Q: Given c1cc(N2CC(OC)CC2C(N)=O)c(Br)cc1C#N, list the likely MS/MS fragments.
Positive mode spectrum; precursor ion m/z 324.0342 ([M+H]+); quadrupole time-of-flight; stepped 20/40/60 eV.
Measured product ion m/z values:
114.047[6]
140.050[31]
141.058[18]
142.054[5]
166.053[2]
167.062[10]
168.069[98]
206.956[6]
207.953[2]
246.988[91]
279.013[100]
CCS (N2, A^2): 163.0
